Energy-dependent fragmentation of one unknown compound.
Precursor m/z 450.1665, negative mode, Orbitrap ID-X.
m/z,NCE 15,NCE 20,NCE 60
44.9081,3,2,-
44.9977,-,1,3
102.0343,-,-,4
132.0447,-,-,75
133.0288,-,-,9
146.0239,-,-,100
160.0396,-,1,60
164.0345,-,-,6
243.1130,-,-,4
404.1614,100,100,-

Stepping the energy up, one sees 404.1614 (C23H22N3O4-) lose its lead to 146.0239 (C8H4NO2-).
1. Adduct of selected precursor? [M+HCOO]-
2. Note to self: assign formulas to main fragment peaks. 404.1614 C23H22N3O4-, 160.0396 C9H6NO2-, 146.0239 C8H4NO2-, 132.0447 C8H6NO-
3. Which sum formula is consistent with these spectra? C23H23N3O4
4. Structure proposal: CC(C)CN1C(=O)CCc2cc(NC(=O)CN3C(=O)c4ccccc4C3=O)ccc21
